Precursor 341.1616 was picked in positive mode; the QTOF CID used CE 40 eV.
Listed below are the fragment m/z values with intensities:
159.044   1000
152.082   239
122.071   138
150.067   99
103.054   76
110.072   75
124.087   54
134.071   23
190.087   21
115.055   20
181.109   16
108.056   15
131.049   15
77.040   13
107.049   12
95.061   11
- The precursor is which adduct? [M+H]+
- Candidate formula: C18H20N4O3
- Assigned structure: Cc1c(C(=O)N(C)CC2OCCC2c2ncn[nH]2)oc2ccccc12
